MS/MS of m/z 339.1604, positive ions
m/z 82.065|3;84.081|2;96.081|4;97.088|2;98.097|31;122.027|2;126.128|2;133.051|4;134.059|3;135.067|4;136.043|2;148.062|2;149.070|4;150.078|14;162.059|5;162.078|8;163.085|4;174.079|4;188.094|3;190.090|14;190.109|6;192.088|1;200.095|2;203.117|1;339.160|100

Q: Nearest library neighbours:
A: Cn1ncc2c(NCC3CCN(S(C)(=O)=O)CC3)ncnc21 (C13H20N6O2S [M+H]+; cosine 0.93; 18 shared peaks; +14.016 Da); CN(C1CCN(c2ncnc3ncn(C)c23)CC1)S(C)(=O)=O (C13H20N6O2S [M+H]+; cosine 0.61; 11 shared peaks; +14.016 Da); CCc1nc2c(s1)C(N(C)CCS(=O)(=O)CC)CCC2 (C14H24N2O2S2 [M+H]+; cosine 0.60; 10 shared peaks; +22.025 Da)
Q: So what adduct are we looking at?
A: [M+H]+
Q: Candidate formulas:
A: C14H22N6O2S (+1.9 ppm), C19H27FS2 (-2.1 ppm), C15H24F2O6 (-2.9 ppm), C21H23ClN2 (-5.5 ppm), C16H23ClN4O2 (+6.4 ppm); 52 CHNOPSFCl formulas within 10 ppm
Q: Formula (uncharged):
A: C14H22N6O2S
Q: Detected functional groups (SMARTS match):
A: sulfonamide; piperidine; pyrazole; pyrimidine
Q: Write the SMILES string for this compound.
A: CCS(=O)(=O)N1CCC(CNc2ncnc3c2cnn3C)CC1
Q: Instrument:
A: Bruker timsTOF Pro 2
Q: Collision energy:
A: stepped 20/40/60 eV
Q: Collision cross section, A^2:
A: 173.2
